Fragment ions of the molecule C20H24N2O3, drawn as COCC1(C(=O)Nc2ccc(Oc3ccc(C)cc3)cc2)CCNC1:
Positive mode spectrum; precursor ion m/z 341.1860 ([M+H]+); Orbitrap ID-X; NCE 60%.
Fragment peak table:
53.0383 133 C4H5+
55.0539 338 C4H7+
65.0383 45 C5H5+
67.0412 117 C4H5N+
80.0490 125 C5H6N+
81.0333 50 C5H5O+
82.0647 365 C5H8N+
83.0487 655 C5H7O+
92.0490 57 C6H6N+
110.0596 999 C6H8NO+
112.0755 50 C6H10NO+
113.0592 107 C6H9O2+
172.0751 155 C11H10NO+
183.0913 164 C12H11N2+
212.1063 103 C14H14NO+
